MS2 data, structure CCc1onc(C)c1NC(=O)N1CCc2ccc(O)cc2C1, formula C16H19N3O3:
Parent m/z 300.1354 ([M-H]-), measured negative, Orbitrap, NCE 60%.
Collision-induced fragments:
above 30% of base peak: [109.040 [C5H5N2O-]	119.050 [C8H7O-]	146.061 [C9H8NO-]	148.076 [C9H10NO-]]
5-30%: [41.998 [CNO-]	131.037 [C8H5NO-]	138.067 [C6H8N3O-]	144.045 [C9H6NO-]]
